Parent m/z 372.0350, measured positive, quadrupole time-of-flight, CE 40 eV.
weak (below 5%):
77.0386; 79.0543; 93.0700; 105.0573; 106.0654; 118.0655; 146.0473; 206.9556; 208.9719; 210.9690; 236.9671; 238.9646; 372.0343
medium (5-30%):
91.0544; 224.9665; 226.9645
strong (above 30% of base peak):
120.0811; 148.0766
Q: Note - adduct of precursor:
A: [M+H]+
Q: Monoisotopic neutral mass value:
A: 371.0269
Q: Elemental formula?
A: C17H14BrN3O2
Q: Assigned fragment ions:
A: 224.9665 C8H6BrN2O+, 148.0766 C9H10NO+, 120.0811 C8H10N+, 118.0655 C8H8N+, 91.0544 C7H7+
Q: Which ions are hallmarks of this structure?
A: 77.0386 = phenyl
Q: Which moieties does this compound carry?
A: amide; benzene ring; pyrimidine; aryl bromide
Q: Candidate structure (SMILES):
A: CN(C(=O)Cn1cnc2ccc(Br)cc2c1=O)c1ccccc1
Q: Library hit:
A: 2-(6-bromo-4-oxo-3,4-dihydroquinazolin-3-yl)-N-methyl-N-phenylacetamide
